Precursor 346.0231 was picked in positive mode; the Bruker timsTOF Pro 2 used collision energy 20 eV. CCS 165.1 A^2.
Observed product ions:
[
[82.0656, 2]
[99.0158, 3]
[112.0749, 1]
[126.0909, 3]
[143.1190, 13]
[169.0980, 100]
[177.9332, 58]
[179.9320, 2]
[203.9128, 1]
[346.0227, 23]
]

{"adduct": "[M+H]+", "neutral_mass": "345.0147", "formula": "C12H16BrN3O2S", "fragments": "177.9332 C4H5BrNS+, 169.0980 C8H13N2O2+, 143.1190 C7H15N2O+", "smiles": "CN1CC(CCNC(=O)Nc2cscc2Br)CC1=O", "name": "1-(4-bromothiophen-3-yl)-3-[2-(1-methyl-5-oxopyrrolidin-3-yl)ethyl]urea"}
